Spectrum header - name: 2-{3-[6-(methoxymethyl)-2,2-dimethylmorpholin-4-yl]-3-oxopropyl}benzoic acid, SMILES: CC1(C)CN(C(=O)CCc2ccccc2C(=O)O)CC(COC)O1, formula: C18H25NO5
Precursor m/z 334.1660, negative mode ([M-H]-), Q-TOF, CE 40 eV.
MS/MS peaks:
| m/z | rel. int. |
|---|---|
| 149.061 | 100 |
| 131.050 | 53 |
| 103.055 | 34 |
| 105.070 | 7 |
| 202.125 | 6 |
